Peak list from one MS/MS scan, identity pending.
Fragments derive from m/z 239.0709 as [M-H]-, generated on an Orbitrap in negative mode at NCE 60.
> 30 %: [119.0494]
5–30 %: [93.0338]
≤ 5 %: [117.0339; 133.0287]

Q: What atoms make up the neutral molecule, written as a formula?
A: C15H12O3
Q: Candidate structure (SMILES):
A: O=C1CC(O)(c2ccccc2)Oc2ccccc21
Q: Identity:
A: 2-hydroxyflavanone
